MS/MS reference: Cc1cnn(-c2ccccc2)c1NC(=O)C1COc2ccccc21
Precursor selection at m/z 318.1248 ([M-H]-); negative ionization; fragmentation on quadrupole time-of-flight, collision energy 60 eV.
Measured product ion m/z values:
77.0397	12 C6H5-
91.0545	4 C7H7-
93.0343	10 C6H5O-
105.0348	8 C7H5O-
117.0353	19 C8H5O-
119.0509	72 C8H7O-
133.0298	100 C8H5O2-
Ion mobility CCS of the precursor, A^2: 175.2
